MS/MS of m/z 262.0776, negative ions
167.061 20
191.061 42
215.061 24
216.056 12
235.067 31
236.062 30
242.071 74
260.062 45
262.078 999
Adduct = [M-H]-
Formula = C16H10FN3
Class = Organoheterocyclic compounds > Indoles and derivatives > Pyridoindoles
Smiles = c1cc(-c2ccc3c(c2)[nH]c2ccncc23)cnc1F
Instrument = Orbitrap ID-X
Collision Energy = 60% (normalized)
